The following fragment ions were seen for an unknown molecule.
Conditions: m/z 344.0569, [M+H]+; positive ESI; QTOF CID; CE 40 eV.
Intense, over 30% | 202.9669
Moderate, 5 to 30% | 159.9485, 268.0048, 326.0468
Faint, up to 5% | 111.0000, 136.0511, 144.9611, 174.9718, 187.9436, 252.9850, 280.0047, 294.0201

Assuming [M+H]+, subtracting the adduct gives 344.0569 - 1.0073 = 343.0496 Da for the neutral.
Searched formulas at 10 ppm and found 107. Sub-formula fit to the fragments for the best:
C9H12ClF2N5O5 +0.4 ppm, 86%
C7H14ClF4N5O2S +1.0 ppm, 85%
C14H15Cl2N3O3 +1.7 ppm, 95%
C13H15ClN3O4P +2.2 ppm, 91%
C7H16F3N3O5S2 +3.7 ppm, 87%
The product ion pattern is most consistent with C14H15Cl2N3O3 (mass error +1.7 ppm, RDBE 8).
Subformula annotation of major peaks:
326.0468 C14H14Cl2N3O2+, loss of water (H2O)
268.0048 C11H8Cl2N3O+, loss of C3H8O2
202.9669 C8H5Cl2O2+, loss of C6H11N3O
144.9611 C6H3Cl2+, loss of C8H13N3O3
136.0511 C6H6N3O+, loss of C8H10Cl2O2
Annotated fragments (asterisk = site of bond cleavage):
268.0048 *Cn1ccc(NC(=O)c2cc(Cl)c(Cl)cc2*)n1
202.9669 *C(=O)c1cc(Cl)c(Cl)cc1OC
144.9611 *c1cc(Cl)c(Cl)cc1*
136.0511 *CCn1ccc(NC(*)=O)n1
Compound: 4,5-dichloro-2-methoxy-N-[1-(2-methoxyethyl)-1H-pyrazol-3-yl]benzamide. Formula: C14H15Cl2N3O3. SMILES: c1(NC(=O)c2cc(Cl)c(Cl)cc2OC)ccn(CCOC)n1.
